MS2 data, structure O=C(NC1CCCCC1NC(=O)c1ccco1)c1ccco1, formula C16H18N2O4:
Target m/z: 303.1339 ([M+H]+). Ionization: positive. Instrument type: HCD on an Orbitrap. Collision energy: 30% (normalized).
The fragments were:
# STRONG
112.0390 [C5H6NO2+],192.1019 [C11H14NO2+]
# MEDIUM
81.0695 [C6H9+],95.0124 [C5H3O2+],98.0961 [C6H12N+],124.0390 [C6H6NO2+],191.1180 [C11H15N2O+],235.1078 [C12H15N2O3+]
# WEAK
165.0068,303.1345 [C16H19N2O4+]
